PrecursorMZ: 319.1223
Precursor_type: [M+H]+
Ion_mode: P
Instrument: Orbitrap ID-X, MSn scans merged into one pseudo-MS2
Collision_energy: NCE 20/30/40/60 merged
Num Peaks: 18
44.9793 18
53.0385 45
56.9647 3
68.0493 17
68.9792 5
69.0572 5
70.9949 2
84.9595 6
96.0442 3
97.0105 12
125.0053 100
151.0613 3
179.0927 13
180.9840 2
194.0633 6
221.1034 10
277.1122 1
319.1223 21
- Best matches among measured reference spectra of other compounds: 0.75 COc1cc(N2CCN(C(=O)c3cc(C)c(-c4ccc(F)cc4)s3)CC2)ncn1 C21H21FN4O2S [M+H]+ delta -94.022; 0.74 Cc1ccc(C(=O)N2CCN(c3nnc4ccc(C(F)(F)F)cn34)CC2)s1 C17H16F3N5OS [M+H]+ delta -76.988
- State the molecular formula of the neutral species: C15H18N4O2S
- Putative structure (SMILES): CC(=O)Nc1cnn(C2CCN(C(=O)c3cc(C)cs3)C2)c1
